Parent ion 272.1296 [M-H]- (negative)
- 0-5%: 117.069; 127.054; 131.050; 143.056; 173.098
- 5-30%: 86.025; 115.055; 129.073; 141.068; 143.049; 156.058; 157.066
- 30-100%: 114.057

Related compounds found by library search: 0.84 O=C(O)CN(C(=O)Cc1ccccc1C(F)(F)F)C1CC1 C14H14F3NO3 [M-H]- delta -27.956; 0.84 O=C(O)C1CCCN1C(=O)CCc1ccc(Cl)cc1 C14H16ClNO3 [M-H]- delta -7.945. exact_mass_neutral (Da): 273.1365. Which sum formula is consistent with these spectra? C16H19NO3. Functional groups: carboxylic acid; amide; benzene ring; pyrrolidine. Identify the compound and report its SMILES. O=C(O)C1CCCN1C(=O)C1CCc2ccccc2C1. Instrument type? Bruker timsTOF Pro 2. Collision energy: 60 eV. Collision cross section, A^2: 169.1.
